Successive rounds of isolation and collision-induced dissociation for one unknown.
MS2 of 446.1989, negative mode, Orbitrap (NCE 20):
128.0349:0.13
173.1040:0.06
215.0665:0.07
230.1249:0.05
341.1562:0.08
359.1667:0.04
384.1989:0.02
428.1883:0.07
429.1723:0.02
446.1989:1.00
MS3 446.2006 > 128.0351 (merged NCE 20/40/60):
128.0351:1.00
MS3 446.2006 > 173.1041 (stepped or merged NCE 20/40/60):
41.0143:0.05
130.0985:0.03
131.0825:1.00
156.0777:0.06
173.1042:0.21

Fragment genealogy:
C16H28N7O8- -(C11H22N6O5)-> C5H6NO3-
In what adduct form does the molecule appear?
[M-H]-
What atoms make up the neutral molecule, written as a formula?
C16H29N7O8
Can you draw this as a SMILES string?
NC(N)=NCCCC(N)C(=O)NCC(=O)NC(CCC(=O)O)C(=O)NC(CO)C(=O)O
Which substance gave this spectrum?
Arg-gly-glu-ser
